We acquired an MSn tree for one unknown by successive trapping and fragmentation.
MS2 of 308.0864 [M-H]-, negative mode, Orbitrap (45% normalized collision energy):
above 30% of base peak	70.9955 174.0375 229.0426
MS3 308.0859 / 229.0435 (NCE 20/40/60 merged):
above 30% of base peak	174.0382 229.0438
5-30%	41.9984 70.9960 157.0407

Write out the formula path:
C17H14N3OS-, minus C5H5N gives C12H9N2OS-
Question: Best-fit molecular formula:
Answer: C17H15N3OS
Question: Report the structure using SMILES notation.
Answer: Cc1csc(-c2ccc(CNC(=O)c3cccnc3)cc2)n1
Question: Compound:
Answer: N-{[4-(4-METHYL-1,3-THIAZOL-2-YL)PHENYL]METHYL}PYRIDINE-3-CARBOXAMIDE
